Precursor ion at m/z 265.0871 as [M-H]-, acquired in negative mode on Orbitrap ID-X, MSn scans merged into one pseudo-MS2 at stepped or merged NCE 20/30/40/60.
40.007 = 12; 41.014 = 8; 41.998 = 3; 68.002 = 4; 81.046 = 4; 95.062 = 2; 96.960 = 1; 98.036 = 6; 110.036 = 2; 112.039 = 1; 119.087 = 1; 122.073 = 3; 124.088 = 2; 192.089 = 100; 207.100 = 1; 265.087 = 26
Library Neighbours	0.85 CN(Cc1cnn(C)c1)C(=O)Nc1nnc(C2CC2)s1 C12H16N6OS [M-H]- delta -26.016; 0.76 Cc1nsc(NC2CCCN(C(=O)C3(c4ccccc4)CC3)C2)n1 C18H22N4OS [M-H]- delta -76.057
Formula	C10H14N6OS
Fragments	122.073 C6H8N3-, 81.046 C4H5N2-, 41.998 CNO-, 41.014 CHN2-
Smiles	Cc1nnc(NC(=O)N(C)Cc2cnn(C)c2)s1
